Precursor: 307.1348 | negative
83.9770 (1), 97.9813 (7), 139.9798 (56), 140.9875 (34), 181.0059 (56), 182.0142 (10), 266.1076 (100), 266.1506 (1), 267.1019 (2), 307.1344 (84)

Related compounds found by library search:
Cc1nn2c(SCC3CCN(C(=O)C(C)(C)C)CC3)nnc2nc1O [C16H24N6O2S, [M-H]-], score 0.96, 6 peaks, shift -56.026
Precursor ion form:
[M-H]-
exact_mass_neutral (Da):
308.1419
Formula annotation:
C13H20N6OS
Canonical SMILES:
CN1CCCCC1CCSc1nnc2nc(O)c(C)nn12
Compound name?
6-methyl-3-{[2-(1-methylpiperidin-2-yl)ethyl]sulfanyl}-[1,2,4]triazolo[4,3-b][1,2,4]triazin-7-ol
Which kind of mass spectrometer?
Bruker timsTOF Pro 2
CE:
20/40/60 eV combined
CCS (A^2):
236.8
